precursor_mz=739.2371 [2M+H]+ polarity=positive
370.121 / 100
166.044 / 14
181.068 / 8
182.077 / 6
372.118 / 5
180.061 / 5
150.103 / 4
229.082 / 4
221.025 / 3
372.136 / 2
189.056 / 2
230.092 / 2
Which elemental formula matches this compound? C19H19N3O3S. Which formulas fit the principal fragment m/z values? 166.044 C7H8N3S+, 150.103 C8H12N3+. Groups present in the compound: phenol; thioether; benzene ring. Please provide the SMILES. Cc1c(O)ccc2c(CSc3nnc(C4CC4)n3C3CC3)cc(=O)oc12. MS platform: Bruker timsTOF Pro 2. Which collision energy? 60 eV. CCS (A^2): 253.1.
